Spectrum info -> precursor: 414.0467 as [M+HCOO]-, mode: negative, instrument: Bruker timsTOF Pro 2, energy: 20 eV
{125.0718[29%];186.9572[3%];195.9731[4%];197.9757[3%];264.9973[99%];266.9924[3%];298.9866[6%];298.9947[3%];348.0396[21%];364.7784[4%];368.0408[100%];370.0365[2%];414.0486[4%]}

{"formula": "C15H17BrFN3O2", "fragments": "368.0408 C15H16BrFN3O2-, 264.9973 C11H10BrN2O-, 125.0718 C6H9N2O-", "smiles": "O=C(NCCc1cc(Br)ccc1F)N1CC(=O)N(C2CC2)C1"}
